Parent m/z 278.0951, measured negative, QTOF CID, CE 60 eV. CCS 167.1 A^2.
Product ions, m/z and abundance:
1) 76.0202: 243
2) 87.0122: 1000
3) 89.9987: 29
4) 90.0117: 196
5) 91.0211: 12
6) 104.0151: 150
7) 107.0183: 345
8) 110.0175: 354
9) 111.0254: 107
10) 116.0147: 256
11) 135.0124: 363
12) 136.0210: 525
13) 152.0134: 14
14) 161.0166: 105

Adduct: [M-H]-
Q: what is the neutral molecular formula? C13H14FN3O3
Annotation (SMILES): CC(=O)NC(C)(C)c1noc(-c2ccc(O)cc2F)n1
